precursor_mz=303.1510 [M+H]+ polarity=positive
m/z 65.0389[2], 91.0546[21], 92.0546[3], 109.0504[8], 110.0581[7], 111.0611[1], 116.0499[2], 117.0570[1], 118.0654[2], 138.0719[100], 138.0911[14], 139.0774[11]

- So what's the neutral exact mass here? 302.1431
- Elemental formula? C17H19FN2O2
- Molecular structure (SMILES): CCOc1ccccc1NC(=O)CNc1ccc(C)cc1F
- Instrument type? Bruker timsTOF Pro 2
- Collision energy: 20/40/60 eV combined
- CCS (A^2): 172.7
